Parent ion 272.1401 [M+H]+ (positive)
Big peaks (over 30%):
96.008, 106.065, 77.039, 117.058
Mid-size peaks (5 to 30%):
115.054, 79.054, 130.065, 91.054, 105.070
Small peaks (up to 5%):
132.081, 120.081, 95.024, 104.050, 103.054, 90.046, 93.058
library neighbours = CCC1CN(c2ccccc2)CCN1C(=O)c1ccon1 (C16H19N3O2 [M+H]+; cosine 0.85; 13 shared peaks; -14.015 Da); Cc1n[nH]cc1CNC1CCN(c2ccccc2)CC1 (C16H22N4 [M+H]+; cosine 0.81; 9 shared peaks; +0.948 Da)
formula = C15H17N3O2
precursor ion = C15H18N3O2+
smiles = O=C(c1ccon1)N1CCCN(c2ccccc2)CC1
instrument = Bruker timsTOF Pro 2
collision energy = 60 eV
ccs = 157.1
